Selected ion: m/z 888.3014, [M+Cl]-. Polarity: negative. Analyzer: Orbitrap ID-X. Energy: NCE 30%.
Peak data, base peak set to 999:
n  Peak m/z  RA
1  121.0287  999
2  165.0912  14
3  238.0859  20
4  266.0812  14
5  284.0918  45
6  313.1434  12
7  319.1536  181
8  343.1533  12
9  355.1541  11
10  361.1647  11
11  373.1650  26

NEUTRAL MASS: 853.3310
FORMULA: C47H51NO14
SMILES: CC(=O)OC1C(=O)C2(C)C(O)CC3OCC3(OC(C)=O)C2C(OC(=O)c2ccccc2)C2(O)CC(OC(=O)C(O)C(NC(=O)c3ccccc3)c3ccccc3)C(C)=C1C2(C)C
